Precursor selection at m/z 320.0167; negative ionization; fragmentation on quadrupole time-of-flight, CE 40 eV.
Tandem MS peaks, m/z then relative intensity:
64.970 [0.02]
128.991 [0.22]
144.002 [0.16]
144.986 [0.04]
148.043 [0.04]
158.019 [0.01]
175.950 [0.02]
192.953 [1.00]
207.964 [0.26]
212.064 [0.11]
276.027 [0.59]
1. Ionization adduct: [M-H]-
2. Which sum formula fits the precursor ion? C12H12ClFNO4S-
3. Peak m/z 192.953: C6H3ClFO2S-
4. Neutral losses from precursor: CO2 (carbon dioxide) to 276.027
5. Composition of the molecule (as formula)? C12H13ClFNO4S
6. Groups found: carboxylic acid, sulfonamide, benzene ring, piperidine, aryl fluoride, aryl chloride
7. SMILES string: O=C(O)C1CCCN(S(=O)(=O)c2cc(F)cc(Cl)c2)C1
